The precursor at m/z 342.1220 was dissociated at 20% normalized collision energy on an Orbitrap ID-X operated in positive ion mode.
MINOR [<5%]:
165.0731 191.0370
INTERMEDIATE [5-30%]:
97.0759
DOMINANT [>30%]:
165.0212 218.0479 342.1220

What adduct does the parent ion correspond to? [M+H]+. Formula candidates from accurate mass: C13H22ClF2N3OS (+2.1 ppm), C11H21F2N5OS2 (-2.4 ppm), C16H16ClN7 (-2.5 ppm), C9H21ClN7O3P (+4.5 ppm), C21H15N3O2 (-5.0 ppm); 31 CHNOPSFCl formulas within 5 ppm. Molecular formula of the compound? C16H16ClN7. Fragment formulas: 165.0212 C8H6ClN2+, 97.0759 C5H9N2+. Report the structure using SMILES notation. CCc1nccn1Cc1cn(Cc2cn3cc(Cl)ccc3n2)nn1.
